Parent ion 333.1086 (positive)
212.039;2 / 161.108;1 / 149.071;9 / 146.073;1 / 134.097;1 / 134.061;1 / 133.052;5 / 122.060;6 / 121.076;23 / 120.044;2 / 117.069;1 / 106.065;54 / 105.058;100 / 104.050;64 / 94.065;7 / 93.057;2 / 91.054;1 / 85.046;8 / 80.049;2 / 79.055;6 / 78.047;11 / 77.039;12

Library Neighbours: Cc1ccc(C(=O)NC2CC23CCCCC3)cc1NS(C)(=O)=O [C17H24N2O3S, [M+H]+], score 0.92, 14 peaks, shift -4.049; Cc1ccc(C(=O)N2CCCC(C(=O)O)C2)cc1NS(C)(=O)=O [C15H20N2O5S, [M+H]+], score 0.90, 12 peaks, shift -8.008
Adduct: [M+H]+
Neutral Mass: 332.1006
Formula: C14H18F2N2O3S
Fragments: 149.071 C8H9N2O+; 133.052 C8H7NO+; 121.076 C7H9N2+; 106.065 C7H8N+; 105.058 C7H7N+; 104.050 C7H6N+; 85.046 C5H6F+; 77.039 C6H5+
Diagnostic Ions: 77.039 = phenyl
Smiles: Cc1ccc(C(=O)NCC2CC(F)(F)C2)cc1NS(C)(=O)=O
Instrument: Bruker timsTOF Pro 2
Collision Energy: 60 eV
Ccs: 177.3
